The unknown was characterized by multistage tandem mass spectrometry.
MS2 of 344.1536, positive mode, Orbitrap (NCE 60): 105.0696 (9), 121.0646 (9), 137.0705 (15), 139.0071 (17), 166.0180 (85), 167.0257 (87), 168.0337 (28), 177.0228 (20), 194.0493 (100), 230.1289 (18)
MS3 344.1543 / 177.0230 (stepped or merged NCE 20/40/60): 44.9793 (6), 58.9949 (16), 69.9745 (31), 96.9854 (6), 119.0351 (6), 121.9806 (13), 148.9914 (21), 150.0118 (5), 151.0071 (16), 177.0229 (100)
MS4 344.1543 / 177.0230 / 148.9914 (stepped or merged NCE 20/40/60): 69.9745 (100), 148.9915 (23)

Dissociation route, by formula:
C17H22N5OS+, minus C10H17NO gives C7H5N4S+, minus C2H4 gives C5HN4S+
- Precursor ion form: [M+H]+
- Based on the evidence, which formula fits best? C17H21N5OS
- Proposed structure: Cc1ccc(C(C)C)c(OCCSc2nc3ncnc(N)c3[nH]2)c1
